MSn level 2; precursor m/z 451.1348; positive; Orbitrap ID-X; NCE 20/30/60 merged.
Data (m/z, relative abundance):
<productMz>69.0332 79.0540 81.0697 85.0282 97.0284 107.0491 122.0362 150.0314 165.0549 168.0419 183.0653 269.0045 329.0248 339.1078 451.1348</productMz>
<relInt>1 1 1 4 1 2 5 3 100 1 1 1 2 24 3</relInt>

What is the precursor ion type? [M+H]+
Monoisotopic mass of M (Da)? 450.1274
Best-matching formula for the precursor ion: C20H23N2O10+
What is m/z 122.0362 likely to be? C7H6O2+
Determine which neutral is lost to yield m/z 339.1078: C4H4N2O2
Which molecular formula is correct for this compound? C20H22N2O10
Annotated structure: c1(C)cc(O)cc(OC)c1C(=O)OC1C(CO)OC(n2ccc(=O)[nH]c2=O)C1OC(C)=O
What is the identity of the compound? kipukasin B
